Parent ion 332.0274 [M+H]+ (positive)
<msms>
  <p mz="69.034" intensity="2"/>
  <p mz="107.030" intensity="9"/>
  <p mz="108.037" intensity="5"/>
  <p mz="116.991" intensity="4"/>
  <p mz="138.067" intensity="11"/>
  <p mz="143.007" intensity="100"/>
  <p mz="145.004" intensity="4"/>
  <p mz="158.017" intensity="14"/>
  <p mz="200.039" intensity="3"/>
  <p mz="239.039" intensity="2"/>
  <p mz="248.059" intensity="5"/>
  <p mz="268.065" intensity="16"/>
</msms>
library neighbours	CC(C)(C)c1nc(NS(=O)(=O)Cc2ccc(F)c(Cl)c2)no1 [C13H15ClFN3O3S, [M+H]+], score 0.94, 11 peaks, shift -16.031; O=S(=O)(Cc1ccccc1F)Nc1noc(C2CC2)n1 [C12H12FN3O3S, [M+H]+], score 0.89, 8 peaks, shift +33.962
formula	C12H11ClFN3O3S
smiles	N(c1noc(C2CC2)n1)S(=O)(=O)Cc1ccc(F)c(Cl)c1
name	1-(3-chloro-4-fluorophenyl)-N-(5-cyclopropyl-1,2,4-oxadiazol-3-yl)methanesulfonamide
instrument	Bruker timsTOF Pro 2
collision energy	20/40/60 eV combined
ccs	161.0
